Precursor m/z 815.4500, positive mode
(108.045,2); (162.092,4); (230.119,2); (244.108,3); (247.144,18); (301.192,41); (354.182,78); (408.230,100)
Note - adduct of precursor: [2M+H]+. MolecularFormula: C24H29N3O3. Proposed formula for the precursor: C48H59N6O6+. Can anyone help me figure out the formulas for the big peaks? 408.230 C24H30N3O3+; 354.182 C20H24N3O3+; 247.144 C14H19N2O2+; 162.092 C10H12NO+. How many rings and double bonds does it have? 12. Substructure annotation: amide, benzene ring, pyridine. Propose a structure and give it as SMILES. O(CC1CC1)c1ccc(CNC(=O)c2cccc(NC(=O)C3CCCCC3)c2)cn1. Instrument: Bruker timsTOF Pro 2. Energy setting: 40 eV. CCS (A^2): 288.3.
